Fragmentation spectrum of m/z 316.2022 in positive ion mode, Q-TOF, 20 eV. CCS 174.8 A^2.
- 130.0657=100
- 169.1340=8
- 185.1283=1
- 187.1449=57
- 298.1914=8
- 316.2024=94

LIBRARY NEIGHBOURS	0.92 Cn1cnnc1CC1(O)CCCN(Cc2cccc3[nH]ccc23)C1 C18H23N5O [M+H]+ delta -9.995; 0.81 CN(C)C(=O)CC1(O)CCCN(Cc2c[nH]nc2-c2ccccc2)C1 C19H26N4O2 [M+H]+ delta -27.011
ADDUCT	[M+H]+
FORMULA	C18H25N3O2
FRAGMENTS	187.1449 C9H19N2O2+, 169.1340 C9H17N2O+, 130.0657 C9H8N+
SMILES	CN(C)C(=O)CC1(O)CCCN(Cc2cccc3[nH]ccc23)C1
NAME	2-{3-hydroxy-1-[(1H-indol-4-yl)methyl]piperidin-3-yl}-N,N-dimethylacetamide
